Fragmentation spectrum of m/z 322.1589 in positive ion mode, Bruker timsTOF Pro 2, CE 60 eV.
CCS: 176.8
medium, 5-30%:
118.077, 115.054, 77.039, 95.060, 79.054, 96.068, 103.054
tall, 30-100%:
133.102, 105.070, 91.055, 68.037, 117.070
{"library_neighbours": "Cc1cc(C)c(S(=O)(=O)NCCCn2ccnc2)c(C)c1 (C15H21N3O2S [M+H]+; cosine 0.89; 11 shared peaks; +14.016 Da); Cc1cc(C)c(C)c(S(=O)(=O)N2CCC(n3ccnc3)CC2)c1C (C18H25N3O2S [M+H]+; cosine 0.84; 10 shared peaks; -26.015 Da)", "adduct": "[M+H]+", "neutral_mass": "321.1511", "candidate_formulas": "C16H23N3O2S (+1.6 ppm), C12H23N3O7 (-6.2 ppm), C17H24NO3P (+7.0 ppm), C16H20FN3O3 (+8.6 ppm); 33 CHNOPSFCl formulas within 10 ppm", "formula": "C16H23N3O2S", "diagnostic_ions": "77.039 = phenyl", "rdbe": "7", "smiles": "Cc1cc(C)c(C)c(S(=O)(=O)NCCCn2ccnc2)c1C"}
